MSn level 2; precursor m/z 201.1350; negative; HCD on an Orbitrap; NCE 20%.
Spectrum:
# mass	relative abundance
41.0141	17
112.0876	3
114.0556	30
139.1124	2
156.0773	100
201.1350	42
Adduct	[M-H]-
Formula	C8H18N4O2
Precursor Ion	C8H17N4O2-
Fragments	156.0773 C6H10N3O2-; 114.0556 C5H8NO2-; 112.0876 C5H10N3-; 41.0141 CHN2-
Smiles	CN(C)C(N)=NCCCC(N)C(=O)O
Name	(2S)-2-amino-5-[(N,N-dimethylcarbamimidoyl)amino]pentanoic acid
